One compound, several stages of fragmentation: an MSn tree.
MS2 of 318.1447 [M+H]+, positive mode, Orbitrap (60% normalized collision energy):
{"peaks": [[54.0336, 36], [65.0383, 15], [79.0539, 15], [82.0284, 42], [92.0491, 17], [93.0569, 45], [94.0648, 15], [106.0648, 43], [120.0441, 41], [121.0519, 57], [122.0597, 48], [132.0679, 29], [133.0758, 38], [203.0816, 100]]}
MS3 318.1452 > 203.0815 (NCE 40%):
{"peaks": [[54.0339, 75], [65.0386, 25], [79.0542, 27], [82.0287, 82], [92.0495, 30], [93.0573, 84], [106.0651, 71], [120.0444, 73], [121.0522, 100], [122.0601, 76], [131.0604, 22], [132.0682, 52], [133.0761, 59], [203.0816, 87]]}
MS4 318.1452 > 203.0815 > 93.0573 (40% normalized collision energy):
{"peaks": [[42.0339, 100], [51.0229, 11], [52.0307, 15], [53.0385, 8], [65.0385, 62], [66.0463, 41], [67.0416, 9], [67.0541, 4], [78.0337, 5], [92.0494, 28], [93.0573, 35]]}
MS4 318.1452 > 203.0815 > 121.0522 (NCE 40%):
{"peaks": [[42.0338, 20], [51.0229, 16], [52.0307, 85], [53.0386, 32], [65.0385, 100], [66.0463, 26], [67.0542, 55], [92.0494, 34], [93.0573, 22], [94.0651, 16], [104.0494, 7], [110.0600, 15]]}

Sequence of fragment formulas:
C16H20N3O4+ -(C5H9NO2)-> C11H11N2O2+ -(C5H4NO2)-> C6H7N+
C16H20N3O4+ -(C5H9NO2)-> C11H11N2O2+ -(C4H4NO)-> C7H7NO+
1. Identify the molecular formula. C16H19N3O4
2. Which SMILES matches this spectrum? Cc1cc(-n2c(C)cc(C(=O)N3CCCC3C(=O)O)c2C)no1
